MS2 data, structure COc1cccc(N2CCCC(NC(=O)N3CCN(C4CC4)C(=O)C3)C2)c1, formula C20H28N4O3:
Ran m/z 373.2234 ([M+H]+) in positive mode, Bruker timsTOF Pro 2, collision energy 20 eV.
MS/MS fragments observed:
{190.123, 17} C12H16NO+
{233.129, 86} C13H17N2O2+
{373.225, 100} C20H29N4O3+
